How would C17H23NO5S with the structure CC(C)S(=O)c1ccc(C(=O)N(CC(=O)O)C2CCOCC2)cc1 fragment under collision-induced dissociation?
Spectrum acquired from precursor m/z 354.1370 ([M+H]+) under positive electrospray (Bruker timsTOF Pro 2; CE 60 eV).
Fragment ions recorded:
mz: 68.9795 77.0388 83.0497 92.0265 94.9954 97.0111 99.0069 105.0342 108.0034 109.0101 122.9902 125.0059 135.9984 137.0051 153.0013 154.9987
I(rel): 3 4 11 4 13 49 3 7 4 6 51 47 8 4 100 6
assignment: - [C6H5+] [C5H7O+] - [C5H3S+] [C5H5S+] [C4H3O3+] [C7H5O+] [C6H4S+] [C6H5S+] [C6H3OS+] [C6H5OS+] [C7H4OS+] [C7H5OS+] [C7H5O2S+] -
